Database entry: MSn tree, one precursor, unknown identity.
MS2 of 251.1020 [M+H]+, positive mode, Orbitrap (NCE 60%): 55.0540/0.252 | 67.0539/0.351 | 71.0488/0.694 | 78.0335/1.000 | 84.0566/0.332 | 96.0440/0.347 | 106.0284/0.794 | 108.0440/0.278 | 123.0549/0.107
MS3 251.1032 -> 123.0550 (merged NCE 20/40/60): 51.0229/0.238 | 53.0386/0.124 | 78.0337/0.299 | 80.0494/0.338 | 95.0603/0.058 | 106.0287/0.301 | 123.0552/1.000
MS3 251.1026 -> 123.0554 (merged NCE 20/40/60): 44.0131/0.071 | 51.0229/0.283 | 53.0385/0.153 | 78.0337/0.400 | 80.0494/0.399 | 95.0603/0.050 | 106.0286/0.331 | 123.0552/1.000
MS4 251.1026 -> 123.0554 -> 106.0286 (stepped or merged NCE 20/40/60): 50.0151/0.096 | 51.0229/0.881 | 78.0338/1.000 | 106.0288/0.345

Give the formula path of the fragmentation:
C12H15N2O4+ -(C6H8O3)-> C6H7N2O+ -(H3N)-> C6H4NO+
{"formula": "C12H14N2O4", "smiles": "O=C(NCC1CCCO1)c1ccnc(C(=O)O)c1"}
